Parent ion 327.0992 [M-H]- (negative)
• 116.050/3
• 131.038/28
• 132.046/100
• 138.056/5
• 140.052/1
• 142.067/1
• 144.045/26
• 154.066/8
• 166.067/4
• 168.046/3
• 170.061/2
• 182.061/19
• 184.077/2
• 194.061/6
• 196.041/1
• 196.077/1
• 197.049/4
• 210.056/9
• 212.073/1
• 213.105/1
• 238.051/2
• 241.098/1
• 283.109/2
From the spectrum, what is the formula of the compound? C17H16N2O5
What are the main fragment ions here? 210.056 C13H8NO2-, 194.061 C13H8NO-, 182.061 C12H8NO-, 154.066 C11H8N-, 144.045 C9H6NO-, 138.056 C7H8NO2-, 132.046 C8H6NO-, 131.038 C8H5NO-
Proposed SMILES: CN(CC(=O)O)C(=O)c1occc1CN1C(=O)Cc2ccccc21
Compound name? 2-(N-methyl-1-{3-[(2-oxo-2,3-dihydro-1H-indol-1-yl)methyl]furan-2-yl}formamido)acetic acid
MS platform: Bruker timsTOF Pro 2
CE: 40 eV
CCS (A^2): 174.2
